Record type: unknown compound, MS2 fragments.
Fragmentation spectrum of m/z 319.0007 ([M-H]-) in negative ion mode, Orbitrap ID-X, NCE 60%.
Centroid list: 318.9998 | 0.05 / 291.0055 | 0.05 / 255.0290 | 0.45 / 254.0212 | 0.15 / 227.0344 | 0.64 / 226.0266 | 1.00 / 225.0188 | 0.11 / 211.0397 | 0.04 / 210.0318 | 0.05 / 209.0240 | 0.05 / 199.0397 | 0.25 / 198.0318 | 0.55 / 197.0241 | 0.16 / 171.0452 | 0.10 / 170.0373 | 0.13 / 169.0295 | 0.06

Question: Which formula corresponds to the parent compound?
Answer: C15H9ClO6
Question: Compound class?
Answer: Anthraquinones
Question: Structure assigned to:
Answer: 2-Chloro-1,3,8-trihydroxy-6-(hydroxymethyl)anthraquinone
Question: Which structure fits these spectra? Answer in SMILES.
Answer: O=C1c2cc(CO)cc(O)c2C(=O)c2c1cc(O)c(Cl)c2O
